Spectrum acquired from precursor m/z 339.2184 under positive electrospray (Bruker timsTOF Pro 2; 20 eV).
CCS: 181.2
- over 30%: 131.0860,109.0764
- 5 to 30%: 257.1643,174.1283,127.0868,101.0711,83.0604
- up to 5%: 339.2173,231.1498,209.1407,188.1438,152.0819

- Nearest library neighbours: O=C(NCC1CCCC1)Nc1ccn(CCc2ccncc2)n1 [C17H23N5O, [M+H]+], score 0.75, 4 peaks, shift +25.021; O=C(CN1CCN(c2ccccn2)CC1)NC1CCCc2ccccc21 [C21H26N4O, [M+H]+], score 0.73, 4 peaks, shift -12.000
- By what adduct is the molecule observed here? [M+H]+
- Suggest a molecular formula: C20H26N4O
- Note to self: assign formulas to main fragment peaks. 257.1643 C16H21N2O+, 209.1407 C10H17N4O+, 174.1283 C12H16N+, 131.0860 C10H11+, 127.0868 C6H11N2O+, 109.0764 C6H9N2+, 101.0711 C4H9N2O+, 83.0604 C4H7N2+
- Substructures: urea, benzene ring, pyrazole
- Assigned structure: CC(NC(=O)N(C1CC1)C1CCCc2ccccc21)c1cnn(C)c1
